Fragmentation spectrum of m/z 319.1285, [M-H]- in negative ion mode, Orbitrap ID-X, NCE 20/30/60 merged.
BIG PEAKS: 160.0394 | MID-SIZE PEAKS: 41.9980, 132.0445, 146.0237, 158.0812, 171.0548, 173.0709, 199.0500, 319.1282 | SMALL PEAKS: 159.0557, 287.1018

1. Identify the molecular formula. C16H20N2O5
2. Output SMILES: COCCC(C)(O)CNC(=O)CN1C(=O)c2ccccc2C1=O
